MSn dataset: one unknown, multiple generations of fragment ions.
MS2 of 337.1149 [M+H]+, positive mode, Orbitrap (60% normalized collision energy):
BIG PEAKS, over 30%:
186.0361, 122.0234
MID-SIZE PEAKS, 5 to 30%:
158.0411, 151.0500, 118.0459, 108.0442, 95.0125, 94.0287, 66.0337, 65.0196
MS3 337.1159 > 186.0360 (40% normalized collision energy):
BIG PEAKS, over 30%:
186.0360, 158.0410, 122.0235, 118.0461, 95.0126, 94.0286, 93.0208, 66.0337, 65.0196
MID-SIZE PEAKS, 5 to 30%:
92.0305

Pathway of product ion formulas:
C17H16F3N2O2+ -(C9H10FN)-> C8H6F2NO2+
Formula	C17H15F3N2O2
Smiles	c1(C2CCN2C(=O)c2ccc(OCC(F)F)nc2)cccc(F)c1
